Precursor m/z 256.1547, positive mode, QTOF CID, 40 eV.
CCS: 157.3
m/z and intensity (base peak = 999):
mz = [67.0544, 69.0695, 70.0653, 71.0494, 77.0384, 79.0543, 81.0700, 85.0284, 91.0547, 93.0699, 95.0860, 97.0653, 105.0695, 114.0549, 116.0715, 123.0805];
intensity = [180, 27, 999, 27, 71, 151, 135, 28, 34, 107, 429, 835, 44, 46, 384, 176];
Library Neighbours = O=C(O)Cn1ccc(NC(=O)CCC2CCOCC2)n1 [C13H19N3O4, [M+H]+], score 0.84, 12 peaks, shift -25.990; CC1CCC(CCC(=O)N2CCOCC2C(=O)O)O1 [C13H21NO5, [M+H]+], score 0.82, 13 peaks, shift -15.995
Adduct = [M+H]+
Formula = C13H21NO4
Precursor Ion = C13H22NO4+
Diagnostic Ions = 70.0653 = pyrrolinium (proline/pyrrolidine immonium)
Groups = carboxylic acid, amide, pyrrolidine
Name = (2R)-1-[3-(oxan-3-yl)propanoyl]pyrrolidine-2-carboxylic acid
Smiles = O=C(O)C1CCCN1C(=O)CCC1CCCOC1
